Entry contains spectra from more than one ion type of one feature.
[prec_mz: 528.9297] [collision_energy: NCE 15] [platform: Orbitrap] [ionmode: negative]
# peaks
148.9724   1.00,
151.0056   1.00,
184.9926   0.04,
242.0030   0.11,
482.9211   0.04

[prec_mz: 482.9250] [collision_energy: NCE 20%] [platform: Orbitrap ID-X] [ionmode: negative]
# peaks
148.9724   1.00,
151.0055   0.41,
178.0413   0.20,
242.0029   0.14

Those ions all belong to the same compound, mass 483.9315 from 528.9297 as [M+HCOO]-; 483.9323 from 482.9250 as [M-H]-.
1. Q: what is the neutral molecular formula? C18H14BrClN2O3S2
2. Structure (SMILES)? O=C(N=C1SC2CS(=O)(=O)CC2N1c1ccc(Cl)cc1)c1ccc(Br)cc1
